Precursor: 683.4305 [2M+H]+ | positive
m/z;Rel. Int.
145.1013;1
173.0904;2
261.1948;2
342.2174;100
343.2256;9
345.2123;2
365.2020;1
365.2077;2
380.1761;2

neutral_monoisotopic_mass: 341.2103. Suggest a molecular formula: C20H27N3O2. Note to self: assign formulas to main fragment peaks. 342.2174 C20H28N3O2+. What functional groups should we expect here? amide, urea, benzene ring, piperidine. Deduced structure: C1CCC(N2CCNC2=O)CN1C(=O)C1(c2cc(C)cc(C)c2)CC1. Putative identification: 1-{1-[1-(3,5-dimethylphenyl)cyclopropanecarbonyl]piperidin-3-yl}imidazolidin-2-one. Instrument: Bruker timsTOF Pro 2. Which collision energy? 40 eV. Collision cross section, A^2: 273.9.
